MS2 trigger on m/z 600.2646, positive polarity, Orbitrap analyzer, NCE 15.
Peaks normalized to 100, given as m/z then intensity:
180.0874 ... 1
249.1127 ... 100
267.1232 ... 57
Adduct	[M+NH4]+
Neutral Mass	582.2312
Precursor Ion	C28H42NO13+
Fragments	267.1232 C14H19O5+, 249.1127 C14H17O4+
Formula	C28H38O13
Rdbe	10
Class	Lignan glycosides
Groups	phenol; alcohol; methoxy; glycoside; benzene ring
Smiles	c1(OC)cc(C2c3cc(OC)c(OC4OC(CO)C(O)C(O)C4O)c(OC)c3CC(CO)C2CO)cc(OC)c1O
